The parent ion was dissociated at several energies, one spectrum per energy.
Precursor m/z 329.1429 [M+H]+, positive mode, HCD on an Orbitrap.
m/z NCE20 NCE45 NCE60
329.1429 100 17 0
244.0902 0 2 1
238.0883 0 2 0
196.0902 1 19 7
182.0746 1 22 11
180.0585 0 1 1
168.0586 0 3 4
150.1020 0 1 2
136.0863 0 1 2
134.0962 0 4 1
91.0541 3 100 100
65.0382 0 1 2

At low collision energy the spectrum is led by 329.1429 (C17H21N4OS+); at high energy, 91.0541 (C7H7+) takes over.
Q: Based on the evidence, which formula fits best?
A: C17H20N4OS
Q: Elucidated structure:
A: N1(Cc2ccccc2)CCN(c2cc(C)nc(SC)n2)CC1=O
